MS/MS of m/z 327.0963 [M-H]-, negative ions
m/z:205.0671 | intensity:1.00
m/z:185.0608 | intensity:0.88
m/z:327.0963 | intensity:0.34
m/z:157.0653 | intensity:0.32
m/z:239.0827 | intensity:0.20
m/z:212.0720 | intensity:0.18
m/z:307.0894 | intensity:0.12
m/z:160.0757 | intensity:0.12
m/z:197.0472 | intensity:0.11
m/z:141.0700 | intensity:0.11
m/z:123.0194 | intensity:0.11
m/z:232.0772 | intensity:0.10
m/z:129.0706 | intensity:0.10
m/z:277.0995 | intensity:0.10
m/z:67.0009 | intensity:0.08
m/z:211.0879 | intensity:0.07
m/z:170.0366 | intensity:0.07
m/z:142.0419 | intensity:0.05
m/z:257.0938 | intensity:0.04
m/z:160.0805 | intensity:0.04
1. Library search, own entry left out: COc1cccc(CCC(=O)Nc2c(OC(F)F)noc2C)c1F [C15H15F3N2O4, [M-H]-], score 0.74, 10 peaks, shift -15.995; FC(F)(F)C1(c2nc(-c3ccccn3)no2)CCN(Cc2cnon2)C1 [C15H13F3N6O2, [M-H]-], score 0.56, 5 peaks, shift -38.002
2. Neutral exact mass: 328.1035
3. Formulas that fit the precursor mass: C15H15F3N2O3 (+0.3 ppm), C12H20Cl2F2N4 (+0.8 ppm), C18H14F2N2O2 (+3.8 ppm), C18H20N2S2 (-9.8 ppm); 72 CHNOPSFCl formulas within 10 ppm
4. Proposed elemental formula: C15H15F3N2O3
5. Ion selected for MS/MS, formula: C15H14F3N2O3-
6. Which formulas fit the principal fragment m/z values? 307.0894 C15H13F2N2O3-; 277.0995 C14H14FN2O3-; 239.0827 C14H11N2O2-; 232.0772 C13H11FNO2-; 160.0757 C10H10NO-; 129.0706 C10H9-; 123.0194 C5H3N2O2-; 67.0009 CHF2O-
7. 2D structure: Cc1onc(OC(F)F)c1NC(=O)CC(C)c1ccccc1F
8. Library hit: N-[3-(difluoromethoxy)-5-methyl-1,2-oxazol-4-yl]-3-(2-fluorophenyl)butanamide
9. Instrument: Bruker timsTOF Pro 2
10. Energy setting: stepped 20/40/60 eV
11. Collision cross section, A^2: 170.3
